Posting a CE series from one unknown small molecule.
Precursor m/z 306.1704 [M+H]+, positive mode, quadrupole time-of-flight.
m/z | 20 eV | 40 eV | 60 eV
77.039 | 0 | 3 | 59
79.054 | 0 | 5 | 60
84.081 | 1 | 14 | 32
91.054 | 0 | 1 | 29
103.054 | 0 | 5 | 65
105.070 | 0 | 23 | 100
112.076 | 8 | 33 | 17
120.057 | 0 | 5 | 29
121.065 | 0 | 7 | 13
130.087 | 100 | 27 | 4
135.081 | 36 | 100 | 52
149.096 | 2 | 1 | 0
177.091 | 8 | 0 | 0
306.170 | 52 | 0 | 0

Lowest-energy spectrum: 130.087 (C6H12NO2+) on top. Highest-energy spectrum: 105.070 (C8H9+) on top.
- What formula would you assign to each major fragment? 135.081 C9H11O+; 130.087 C6H12NO2+; 121.065 C8H9O+; 120.057 C8H8O+; 112.076 C6H10NO+; 105.070 C8H9+; 103.054 C8H7+; 91.054 C7H7+
- Give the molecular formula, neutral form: C17H23NO4
- Tentative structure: COc1cccc(C(C)CC(=O)N2CCC(C(=O)O)CC2)c1
- Which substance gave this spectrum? 1-[3-(3-methoxyphenyl)butanoyl]piperidine-4-carboxylic acid
